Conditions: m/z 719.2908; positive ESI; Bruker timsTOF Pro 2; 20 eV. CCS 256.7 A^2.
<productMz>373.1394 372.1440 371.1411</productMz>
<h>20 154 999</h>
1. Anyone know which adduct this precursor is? [2M+Na]+
2. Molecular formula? C18H24N2O3S
